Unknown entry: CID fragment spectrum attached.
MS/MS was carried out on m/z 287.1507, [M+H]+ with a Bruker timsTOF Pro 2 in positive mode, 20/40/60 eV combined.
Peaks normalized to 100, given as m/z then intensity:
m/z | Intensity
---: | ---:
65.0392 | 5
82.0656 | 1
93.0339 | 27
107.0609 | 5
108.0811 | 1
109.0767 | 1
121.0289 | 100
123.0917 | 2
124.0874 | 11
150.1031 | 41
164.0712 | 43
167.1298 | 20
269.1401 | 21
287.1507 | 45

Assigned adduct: [M+H]+. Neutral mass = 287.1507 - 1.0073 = 286.1434 Da.
Searched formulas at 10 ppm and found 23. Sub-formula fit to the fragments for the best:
C15H18N4O2 +1.6 ppm, 100%
C12H19FN4O3 -2.4 ppm, 100%
C13H23N2O3P -4.2 ppm, 100%
Fragment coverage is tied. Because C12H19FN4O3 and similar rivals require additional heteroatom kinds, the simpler C15H18N4O2 is chosen (+1.6 ppm; RDBE 9).
Taking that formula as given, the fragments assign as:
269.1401 C15H17N4O+, loss of water (H2O)
167.1298 C8H15N4+, loss of C7H4O2
164.0712 C9H10NO2+, loss of C6H9N3
150.1031 C8H12N3+, loss of C7H7NO2
124.0874 C6H10N3+, loss of C9H9NO2
121.0289 C7H5O2+, loss of C8H14N4
93.0339 C6H5O+, loss of C9H14N4O
Annotated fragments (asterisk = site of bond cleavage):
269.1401 *c1ccc(C(=O)NCCNc2nc(C)cc(C)n2)cc1
167.1298 *NCCNc1nc(C)cc(C)n1
164.0712 *CCNC(=O)c1ccc(O)cc1
150.1031 *CCNc1nc(C)cc(C)n1
Conclusion: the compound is Cc1cc(C)nc(NCCNC(=O)c2ccc(O)cc2)n1, formula C15H18N4O2.
